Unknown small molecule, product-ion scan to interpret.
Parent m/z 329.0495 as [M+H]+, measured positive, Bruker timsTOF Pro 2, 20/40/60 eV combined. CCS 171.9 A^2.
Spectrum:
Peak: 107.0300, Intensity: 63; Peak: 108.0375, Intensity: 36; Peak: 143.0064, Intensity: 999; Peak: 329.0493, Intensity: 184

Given [M+H]+, one obtains M = 329.0495 - 1.0073 = 328.0422 Da.
formula_candidates=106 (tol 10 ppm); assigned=C17H10ClFN2O2; error=+2.3 ppm; rdbe=13
Here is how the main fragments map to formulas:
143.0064 C7H5ClF+, loss of C10H6N2O2
108.0375 C7H5F+, loss of C10H6ClN2O2
107.0300 C7H4F+, loss of C10H7ClN2O2
Final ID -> O=c1c2oc3ccccc3c2ncn1Cc1ccc(F)cc1Cl | C17H10ClFN2O2
